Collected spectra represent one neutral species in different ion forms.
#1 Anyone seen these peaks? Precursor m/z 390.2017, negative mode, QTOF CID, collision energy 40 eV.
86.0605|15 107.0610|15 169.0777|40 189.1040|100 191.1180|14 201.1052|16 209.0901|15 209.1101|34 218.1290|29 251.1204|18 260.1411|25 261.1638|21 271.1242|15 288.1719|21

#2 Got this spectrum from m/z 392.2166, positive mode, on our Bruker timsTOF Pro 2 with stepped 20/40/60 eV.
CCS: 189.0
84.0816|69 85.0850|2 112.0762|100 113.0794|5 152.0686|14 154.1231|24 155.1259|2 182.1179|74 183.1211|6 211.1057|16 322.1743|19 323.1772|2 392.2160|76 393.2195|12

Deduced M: 391.2090 from 390.2017 as [M-H]-, 391.2093 from 392.2166 as [M+H]+.
Question: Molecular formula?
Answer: C18H28F3N3O3
Question: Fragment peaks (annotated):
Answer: from the [M+H]+ precursor, 322.1743 C14H23F3N3O2+, 182.1179 C10H16NO2+, 154.1231 C9H16NO+, 112.0762 C6H10NO+, 84.0816 C5H10N+
Question: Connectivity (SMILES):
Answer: CCCC(=O)N1CCCC(C(=O)N2CC(NC(C)=O)CCC2C(F)(F)F)C1
